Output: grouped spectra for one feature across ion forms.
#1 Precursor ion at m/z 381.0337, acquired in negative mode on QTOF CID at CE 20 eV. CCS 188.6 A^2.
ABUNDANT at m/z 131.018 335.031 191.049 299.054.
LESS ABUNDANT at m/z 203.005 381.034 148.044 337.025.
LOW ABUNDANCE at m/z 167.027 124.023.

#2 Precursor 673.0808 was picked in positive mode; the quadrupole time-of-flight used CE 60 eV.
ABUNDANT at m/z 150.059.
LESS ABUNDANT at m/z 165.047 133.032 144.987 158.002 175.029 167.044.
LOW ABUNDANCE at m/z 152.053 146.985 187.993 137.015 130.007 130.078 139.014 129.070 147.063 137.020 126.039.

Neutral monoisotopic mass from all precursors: 336.0355 from 381.0337 as [M+HCOO]-, 336.0368 from 673.0808 as [2M+H]+.
{"formula": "C12H17ClN2O3S2", "fragments": "from the [M+HCOO]- precursor, 335.031 C12H16ClN2O3S2-; 299.054 C12H15N2O3S2-; 203.005 C7H8ClN2OS-; 191.049 C6H11N2O3S-; 131.018 C5H7O2S-", "smiles": "C(CNC(=O)NC1CCCS(=O)(=O)C1)c1ccc(Cl)s1", "name": "3-[2-(5-chlorothiophen-2-yl)ethyl]-1-(1,1-dioxo-1lambda6-thian-3-yl)urea"}
